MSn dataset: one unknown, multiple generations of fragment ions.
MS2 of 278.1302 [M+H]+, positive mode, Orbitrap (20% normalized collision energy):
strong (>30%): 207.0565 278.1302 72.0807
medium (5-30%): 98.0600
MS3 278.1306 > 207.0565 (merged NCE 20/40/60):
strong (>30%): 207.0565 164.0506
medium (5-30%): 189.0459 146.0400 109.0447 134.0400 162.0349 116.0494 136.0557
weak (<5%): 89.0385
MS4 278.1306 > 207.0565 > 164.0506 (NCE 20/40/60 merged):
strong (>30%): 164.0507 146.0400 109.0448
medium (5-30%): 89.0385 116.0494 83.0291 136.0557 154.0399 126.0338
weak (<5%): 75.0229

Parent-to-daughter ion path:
C14H17FN3O2+ -(C4H9N)-> C10H8FN2O2+ -(CHNO)-> C9H7FNO+
Question: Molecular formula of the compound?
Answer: C14H16FN3O2
Question: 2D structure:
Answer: O=C1NCCc2c1ccc(NC(=O)N1CCCC1)c2F
